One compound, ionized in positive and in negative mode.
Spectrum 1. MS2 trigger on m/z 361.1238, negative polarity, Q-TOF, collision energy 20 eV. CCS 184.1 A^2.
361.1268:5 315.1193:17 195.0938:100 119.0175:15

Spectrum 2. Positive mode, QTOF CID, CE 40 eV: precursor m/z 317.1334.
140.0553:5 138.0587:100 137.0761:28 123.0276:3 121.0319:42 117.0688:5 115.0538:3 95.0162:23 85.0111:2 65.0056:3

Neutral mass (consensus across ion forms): 316.1256 from 361.1238 as [M+HCOO]-; 316.1261 from 317.1334 as [M+H]+
Formula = C14H21FN2O3S
Fragments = from the [M+HCOO]- precursor, 315.1193 C14H20FN2O3S-; 195.0938 C10H12FN2O-; 119.0175 C4H7O2S-
Smiles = O=C(NCCc1ccc(F)cc1C)NC(C)CS(C)(=O)=O
Name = 1-[2-(4-fluoro-2-methylphenyl)ethyl]-3-(1-methanesulfonylpropan-2-yl)urea
